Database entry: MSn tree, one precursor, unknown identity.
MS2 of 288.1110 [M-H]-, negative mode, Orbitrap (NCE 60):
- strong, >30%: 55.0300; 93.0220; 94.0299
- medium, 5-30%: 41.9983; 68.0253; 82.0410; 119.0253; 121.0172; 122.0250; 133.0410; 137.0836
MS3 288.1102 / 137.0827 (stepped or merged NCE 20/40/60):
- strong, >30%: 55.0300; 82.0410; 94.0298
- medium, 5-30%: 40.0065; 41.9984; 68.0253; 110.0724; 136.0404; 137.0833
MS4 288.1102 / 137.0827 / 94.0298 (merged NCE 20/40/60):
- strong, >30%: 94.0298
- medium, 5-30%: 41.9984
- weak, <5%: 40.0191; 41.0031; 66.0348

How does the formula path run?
C13H14N5O3-, minus C7H5NO3 gives C6H9N4-
1. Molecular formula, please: C13H15N5O3
2. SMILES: Cn1ncnc1C1COCCN1C(=O)c1ccc(=O)[nH]c1
